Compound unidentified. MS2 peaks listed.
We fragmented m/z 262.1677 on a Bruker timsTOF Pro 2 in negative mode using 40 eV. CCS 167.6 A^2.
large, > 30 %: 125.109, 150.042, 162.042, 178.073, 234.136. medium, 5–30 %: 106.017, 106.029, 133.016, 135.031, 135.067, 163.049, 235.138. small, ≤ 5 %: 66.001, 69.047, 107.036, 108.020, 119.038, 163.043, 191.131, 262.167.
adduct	[M-H]-
neutral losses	C2H4 (ethylene) to 234.136
formula	C13H21N5O
smiles	CCC(CC)CN(CC)c1nc(=O)c2cn[nH]c2[nH]1
